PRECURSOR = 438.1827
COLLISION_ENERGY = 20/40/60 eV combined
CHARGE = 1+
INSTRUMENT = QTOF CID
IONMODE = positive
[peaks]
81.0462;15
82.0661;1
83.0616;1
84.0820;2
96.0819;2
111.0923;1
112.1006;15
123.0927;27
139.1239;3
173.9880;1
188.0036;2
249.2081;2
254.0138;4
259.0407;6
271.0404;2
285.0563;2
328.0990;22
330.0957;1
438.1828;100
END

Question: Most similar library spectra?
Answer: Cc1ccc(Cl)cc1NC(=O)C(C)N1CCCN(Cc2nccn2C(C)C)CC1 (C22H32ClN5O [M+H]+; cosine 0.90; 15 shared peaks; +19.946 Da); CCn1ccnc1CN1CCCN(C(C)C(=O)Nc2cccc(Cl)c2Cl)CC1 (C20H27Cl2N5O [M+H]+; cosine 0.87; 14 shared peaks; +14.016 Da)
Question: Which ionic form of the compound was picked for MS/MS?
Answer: [M+H]+
Question: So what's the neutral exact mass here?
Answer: 437.1749
Question: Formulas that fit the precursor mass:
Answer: C25H28NO4P (-0.4 ppm), C21H29Cl2N5O (+1.2 ppm), C20H28N3O6P (+8.8 ppm), C21H26ClF2N5O (-9.1 ppm), C18H30F2N3O3PS (+9.3 ppm); 173 CHNOPSFCl formulas within 10 ppm
Question: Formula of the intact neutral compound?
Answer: C21H29Cl2N5O
Question: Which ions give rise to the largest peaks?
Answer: 328.0990 C15H20Cl2N3O+, 259.0407 C11H13Cl2N2O+, 254.0138 C12H10Cl2NO+, 139.1239 C8H15N2+, 123.0927 C7H11N2+, 112.1006 C6H12N2+, 81.0462 C4H5N2+
Question: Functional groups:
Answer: amide, tertiary amine, benzene ring, imidazole, aryl chloride
Question: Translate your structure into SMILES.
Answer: CC(C)n1ccnc1CN1CCCN(C(C)C(=O)Nc2cc(Cl)ccc2Cl)CC1
